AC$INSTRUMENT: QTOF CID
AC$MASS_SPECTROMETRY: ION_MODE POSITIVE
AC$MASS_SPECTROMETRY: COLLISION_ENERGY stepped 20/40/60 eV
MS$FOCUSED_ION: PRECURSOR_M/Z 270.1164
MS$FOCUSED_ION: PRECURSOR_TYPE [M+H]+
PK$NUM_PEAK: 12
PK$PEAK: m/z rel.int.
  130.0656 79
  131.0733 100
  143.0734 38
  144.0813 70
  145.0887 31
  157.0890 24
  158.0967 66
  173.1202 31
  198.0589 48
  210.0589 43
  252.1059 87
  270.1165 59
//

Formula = C13H19NO3S
Smiles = Cc1ccc(NCC2(C)COC2)cc1S(C)(=O)=O
